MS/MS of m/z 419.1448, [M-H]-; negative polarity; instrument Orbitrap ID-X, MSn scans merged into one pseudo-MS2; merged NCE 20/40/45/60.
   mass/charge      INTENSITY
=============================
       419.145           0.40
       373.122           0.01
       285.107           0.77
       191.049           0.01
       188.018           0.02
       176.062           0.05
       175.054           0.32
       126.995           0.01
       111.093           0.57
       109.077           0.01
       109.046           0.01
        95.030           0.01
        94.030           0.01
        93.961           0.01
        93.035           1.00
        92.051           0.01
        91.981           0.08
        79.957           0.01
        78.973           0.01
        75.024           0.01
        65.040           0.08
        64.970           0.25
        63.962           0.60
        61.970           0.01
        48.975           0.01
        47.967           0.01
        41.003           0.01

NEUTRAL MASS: 420.1519
CANDIDATE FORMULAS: C12H27F2N6O4PS (+0.1 ppm), C21H25FN2O4S (+0.4 ppm), C19H27F2O6P (+1.8 ppm), C15H28Cl2F2N4O3 (+3.4 ppm); 93 CHNOPSFCl formulas within 5 ppm
FORMULA: C21H25FN2O4S
FRAGMENTS: 285.107 C13H18FN2O2S-; 93.035 C6H5O-; 63.962 O2S-
RDBE: 10
SMILES: O=C(COc1ccccc1)N1CCC(CNS(=O)(=O)Cc2cccc(F)c2)CC1
